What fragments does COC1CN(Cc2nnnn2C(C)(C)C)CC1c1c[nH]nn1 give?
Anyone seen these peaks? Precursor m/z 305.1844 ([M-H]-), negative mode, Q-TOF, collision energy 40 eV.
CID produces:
#Peak m/z	height	ion
81.047	39	C4H5N2-
92.052	18	C6H6N-
97.077	100
118.043	12
120.056	43	C6H6N3-
145.052	17	C7H5N4-
167.093	24	C7H11N4O-
179.094	25	C8H11N4O-
CCS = 172.6
